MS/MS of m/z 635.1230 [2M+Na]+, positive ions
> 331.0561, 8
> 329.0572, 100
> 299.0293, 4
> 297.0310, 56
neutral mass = 306.0674
formula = C14H14N2O4S
precursor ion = C28H28N4NaO8S2+
instrument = Bruker timsTOF Pro 2
collision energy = 20/40/60 eV combined
ccs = 239.7
